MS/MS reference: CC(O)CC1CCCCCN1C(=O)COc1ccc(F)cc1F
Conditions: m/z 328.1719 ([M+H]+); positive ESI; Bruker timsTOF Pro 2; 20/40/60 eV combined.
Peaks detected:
strong (>30%): 98.0968 [C6H12N+] 143.0308 [C7H5F2O+] 268.1151 [C14H16F2NO2+] 310.1623 [C17H22F2NO2+] 328.1726 [C17H24F2NO3+]
medium (5-30%): 81.0701 [C6H9+] 82.0661 [C5H8N+] 84.0809 [C5H10N+] 95.0294 [C6H4F+] 96.0811 [C6H10N+] 113.0200 [C6H3F2+] 115.0356 [C6H5F2+] 123.1172 [C9H15+] 152.1078 166.1231 [C10H16NO+] 188.0521 [C8H8F2NO2+]
